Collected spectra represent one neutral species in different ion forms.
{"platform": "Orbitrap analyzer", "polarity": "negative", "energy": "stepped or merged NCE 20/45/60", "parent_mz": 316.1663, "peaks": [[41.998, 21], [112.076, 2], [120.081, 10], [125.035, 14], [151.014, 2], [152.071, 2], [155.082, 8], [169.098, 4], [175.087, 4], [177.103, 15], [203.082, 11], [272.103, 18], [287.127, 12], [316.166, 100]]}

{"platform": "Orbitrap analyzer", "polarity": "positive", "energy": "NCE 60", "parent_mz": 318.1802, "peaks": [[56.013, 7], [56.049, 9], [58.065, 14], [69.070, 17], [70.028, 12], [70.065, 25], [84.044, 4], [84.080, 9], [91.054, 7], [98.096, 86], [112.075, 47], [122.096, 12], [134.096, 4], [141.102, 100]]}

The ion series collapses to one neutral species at 317.1736 from 316.1663 as [M-H]-, 317.1729 from 318.1802 as [M+H]+.
1. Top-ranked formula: C17H23N3O3
2. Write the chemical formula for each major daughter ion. from the [M-H]- precursor, 287.127 C15H17N3O3-; 272.103 C14H14N3O3-; 177.103 C10H13N2O-; 125.035 C5H5N2O2-; 41.998 CNO-
3. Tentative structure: N(C(=O)CN1C(=O)NC(CC)(CC)C1=O)c1cc(C)cc(C)c1
